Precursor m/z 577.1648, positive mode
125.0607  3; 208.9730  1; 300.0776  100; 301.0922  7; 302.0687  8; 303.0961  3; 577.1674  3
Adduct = [2M+Na]+
Formula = C13H15N3O2S
Precursor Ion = C26H30N6NaO4S2+
Fragments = 300.0776 C13H15N3NaO2S+
Instrument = Bruker timsTOF Pro 2
Collision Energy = 20/40/60 eV combined
Ccs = 225.5
